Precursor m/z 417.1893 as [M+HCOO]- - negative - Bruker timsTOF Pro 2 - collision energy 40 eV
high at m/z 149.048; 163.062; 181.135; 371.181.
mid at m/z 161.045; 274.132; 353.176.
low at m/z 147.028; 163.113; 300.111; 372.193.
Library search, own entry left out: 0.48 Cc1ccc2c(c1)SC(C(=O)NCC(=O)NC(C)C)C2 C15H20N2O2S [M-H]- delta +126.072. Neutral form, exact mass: 372.1910. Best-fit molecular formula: C18H24N6O3. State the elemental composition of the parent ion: C19H25N6O5-. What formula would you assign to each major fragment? 371.181 C18H23N6O3-, 353.176 C18H21N6O2-, 300.111 C14H14N5O3-, 274.132 C13H16N5O2-, 181.135 C10H17N2O-, 163.062 C7H7N4O-, 149.048 C6H5N4O-. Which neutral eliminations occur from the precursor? CH2O2 (formic acid from the adduct) to 371.181. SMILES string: Cn1ncc2c(=O)n(CC(=O)N3CCCC(C(=O)NCC4CC4)C3)cnc21.
